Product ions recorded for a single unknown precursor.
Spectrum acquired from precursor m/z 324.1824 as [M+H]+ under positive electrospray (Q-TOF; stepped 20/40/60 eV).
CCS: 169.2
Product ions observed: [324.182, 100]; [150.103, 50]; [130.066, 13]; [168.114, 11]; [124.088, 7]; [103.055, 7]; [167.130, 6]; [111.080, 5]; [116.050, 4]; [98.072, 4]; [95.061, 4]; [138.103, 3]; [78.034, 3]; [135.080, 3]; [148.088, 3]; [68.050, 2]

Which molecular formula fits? C18H21N5O
Can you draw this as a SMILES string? CCc1nnc2n1CC(NC(=O)CCc1ccc(C#N)cc1)CC2
